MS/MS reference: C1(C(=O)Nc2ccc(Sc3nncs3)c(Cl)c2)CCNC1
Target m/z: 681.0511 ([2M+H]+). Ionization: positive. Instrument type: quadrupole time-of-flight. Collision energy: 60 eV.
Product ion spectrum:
70.066 | 7 / 98.062 | 45 / 243.977 | 100 / 255.977 | 4
CCS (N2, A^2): 240.3
